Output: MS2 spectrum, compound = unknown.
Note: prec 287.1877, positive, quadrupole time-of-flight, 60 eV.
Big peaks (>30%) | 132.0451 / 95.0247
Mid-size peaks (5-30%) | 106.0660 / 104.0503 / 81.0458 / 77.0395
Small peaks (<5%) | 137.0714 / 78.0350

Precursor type [M+H]+; M(neutral) = 287.1877 - 1.0073 = 286.1804 Da.
Elemental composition C16H22N4O (+3.7 ppm, RDBE 8), picked from 11 formulas within 10 ppm.
Here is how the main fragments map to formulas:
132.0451 C8H6NO+, loss of C8H17N3
106.0660 C7H8N+, loss of C9H15N3O
104.0503 C7H6N+, loss of C9H17N3O
95.0247 C4H3N2O+, loss of C12H20N2
77.0395 C6H5+, loss of C10H18N4O; phenyl
Product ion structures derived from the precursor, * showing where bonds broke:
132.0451 *Cc1ccccc1NC(*)=O
106.0660 *Cc1ccccc1N*
104.0503 *Cc1ccccc1N*
95.0247 *C(=O)c1ccn(*)n1
Output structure c1(C(=O)Nc2ccccc2CN(C)C)ccn(C(C)C)n1, formula C16H22N4O.
